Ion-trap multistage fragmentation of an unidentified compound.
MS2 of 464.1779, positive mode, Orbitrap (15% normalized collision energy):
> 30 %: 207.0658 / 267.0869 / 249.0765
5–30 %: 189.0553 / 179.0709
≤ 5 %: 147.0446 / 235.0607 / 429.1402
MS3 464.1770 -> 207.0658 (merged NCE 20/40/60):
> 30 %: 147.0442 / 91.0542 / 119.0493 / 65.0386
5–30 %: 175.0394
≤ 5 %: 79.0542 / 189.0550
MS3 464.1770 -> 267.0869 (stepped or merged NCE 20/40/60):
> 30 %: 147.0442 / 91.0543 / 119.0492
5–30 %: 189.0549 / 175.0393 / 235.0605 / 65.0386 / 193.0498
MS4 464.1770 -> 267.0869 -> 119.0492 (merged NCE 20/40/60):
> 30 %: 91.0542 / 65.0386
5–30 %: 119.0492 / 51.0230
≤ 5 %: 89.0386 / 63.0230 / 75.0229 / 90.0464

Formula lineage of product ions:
C19H30NO12+ -(C8H19NO8)-> C11H11O4+
C19H30NO12+ -(C6H15NO6)-> C13H15O6+ -(C5H8O5)-> C8H7O+
Q: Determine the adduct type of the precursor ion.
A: [M+NH4]+
Q: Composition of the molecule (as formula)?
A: C19H26O12
Q: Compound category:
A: Terpene glycosides
Q: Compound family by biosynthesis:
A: Terpenoids; Monoterpenoids
Q: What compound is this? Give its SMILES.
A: COC(=O)C1=COC(OC2OC(CO)C(O)C(O)C2O)C2C(COC(C)=O)=CC(O)C12
Q: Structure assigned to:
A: Daphylloside
Q: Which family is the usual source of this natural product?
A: Rubiaceae
